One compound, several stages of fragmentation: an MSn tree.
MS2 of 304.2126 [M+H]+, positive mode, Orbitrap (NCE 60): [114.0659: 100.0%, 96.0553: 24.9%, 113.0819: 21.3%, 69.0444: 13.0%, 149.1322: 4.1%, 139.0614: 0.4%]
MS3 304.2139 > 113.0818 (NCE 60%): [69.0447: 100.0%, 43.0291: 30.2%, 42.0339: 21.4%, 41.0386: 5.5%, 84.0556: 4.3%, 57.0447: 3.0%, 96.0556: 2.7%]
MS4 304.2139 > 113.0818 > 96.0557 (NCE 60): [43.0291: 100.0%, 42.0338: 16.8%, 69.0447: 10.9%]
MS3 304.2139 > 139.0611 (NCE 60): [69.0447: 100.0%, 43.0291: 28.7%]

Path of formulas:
C16H26N5O+ -(C12H17NO)-> C4H9N4+ -(H3N)-> C4H6N3+
C16H26N5O+ -(C11H19N)-> C5H7N4O+
Q: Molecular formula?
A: C16H25N5O
Q: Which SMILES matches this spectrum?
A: Cn1cnc(CNC(=O)NCC2C3CC4CC(C3)CC2C4)n1
